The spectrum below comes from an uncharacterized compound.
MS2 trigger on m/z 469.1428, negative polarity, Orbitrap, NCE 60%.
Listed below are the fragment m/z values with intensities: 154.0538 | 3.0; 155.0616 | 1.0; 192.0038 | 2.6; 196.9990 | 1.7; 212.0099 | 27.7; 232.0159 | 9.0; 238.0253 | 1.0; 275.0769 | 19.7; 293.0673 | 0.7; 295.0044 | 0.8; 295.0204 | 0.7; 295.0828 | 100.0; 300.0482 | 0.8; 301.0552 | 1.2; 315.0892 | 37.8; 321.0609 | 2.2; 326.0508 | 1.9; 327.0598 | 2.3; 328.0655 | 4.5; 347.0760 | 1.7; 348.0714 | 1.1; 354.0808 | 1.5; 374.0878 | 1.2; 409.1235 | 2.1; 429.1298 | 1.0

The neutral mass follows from [M-H]- as 469.1428 + 1.0073 = 470.1501 Da.
We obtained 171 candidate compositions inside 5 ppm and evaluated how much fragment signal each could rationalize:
C23H21F3N6S +0.1 ppm, 99%
C16H21F2N10O3P -0.6 ppm, 99%
C17H23FN8O5S +1.0 ppm, 96%
Rather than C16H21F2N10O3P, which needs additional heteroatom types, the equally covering C23H21F3N6S is selected (+0.1 ppm, RDBE 15).
Sub-formulas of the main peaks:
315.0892 C13H14F3N4S-, loss of C10H6N2
295.0828 C13H13F2N4S-, loss of C10H7FN2
275.0769 C13H12FN4S-, loss of C10H8F2N2
232.0159 C8H5F3N3S-, loss of C15H15N3
212.0099 C8H4F2N3S-, loss of C15H16FN3
Explained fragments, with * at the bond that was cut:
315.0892 *N1CCC(Nc2ncnc3sc(CC(F)(F)F)cc23)CC1
232.0159 *Nc1ncnc2sc(CC(F)(F)F)cc12
The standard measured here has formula C23H21F3N6S and structure c1nc(NC2CCN(Cc3ccc4[nH]c(C#N)cc4c3)CC2)c2cc(CC(F)(F)F)sc2n1.
